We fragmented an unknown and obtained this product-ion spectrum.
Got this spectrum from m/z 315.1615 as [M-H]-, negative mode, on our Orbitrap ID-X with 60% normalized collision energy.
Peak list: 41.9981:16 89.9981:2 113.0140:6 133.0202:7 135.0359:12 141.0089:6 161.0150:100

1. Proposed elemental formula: C17H21FN4O
2. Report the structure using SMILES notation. N#Cc1cc(NC(=O)N2CCC(CN3CCCC3)C2)ccc1F
